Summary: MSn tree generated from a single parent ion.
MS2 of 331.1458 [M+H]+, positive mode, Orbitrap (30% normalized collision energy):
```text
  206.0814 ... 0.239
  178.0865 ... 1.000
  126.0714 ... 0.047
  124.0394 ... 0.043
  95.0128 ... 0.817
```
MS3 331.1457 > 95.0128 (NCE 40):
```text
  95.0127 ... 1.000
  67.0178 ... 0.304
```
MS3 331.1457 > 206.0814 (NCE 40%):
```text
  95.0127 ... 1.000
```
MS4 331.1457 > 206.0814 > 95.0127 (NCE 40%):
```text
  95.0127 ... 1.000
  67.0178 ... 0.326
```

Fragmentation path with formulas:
C18H20FN2O3+ -(C13H17FN2O)-> C5H3O2+
C18H20FN2O3+ -(C7H8FN)-> C11H12NO3+ -(C6H9NO)-> C5H3O2+
formula: C18H19FN2O3
smiles: CN(C(=O)C1CCN(C(=O)c2ccoc2)CC1)c1ccccc1F
